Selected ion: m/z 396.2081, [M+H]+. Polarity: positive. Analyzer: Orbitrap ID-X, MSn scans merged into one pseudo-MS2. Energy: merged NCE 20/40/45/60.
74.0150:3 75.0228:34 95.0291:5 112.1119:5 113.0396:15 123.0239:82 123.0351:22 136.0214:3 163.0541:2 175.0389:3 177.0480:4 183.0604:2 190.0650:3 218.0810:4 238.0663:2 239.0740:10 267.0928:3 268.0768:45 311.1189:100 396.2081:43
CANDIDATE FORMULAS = C23H26FN3O2 (-0.2 ppm), C15H28ClF2N7O (-0.9 ppm), C24H30NO2P (-1.5 ppm), C12H28F3N5O6 (+4.2 ppm); 34 CHNOPSFCl formulas within 5 ppm
FORMULA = C23H26FN3O2
PRECURSOR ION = C23H27FN3O2+
FRAGMENTS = 311.1189 C18H16FN2O2+, 268.0768 C16H11FNO2+, 123.0239 C7H4FO+
NEUTRAL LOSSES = C5H11N (piperidine) to 311.1189
RDBE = 12
SMILES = Fc1ccc(C(=O)N2CCc3ccc(C(=O)NCCN4CCCCC4)cc32)cc1
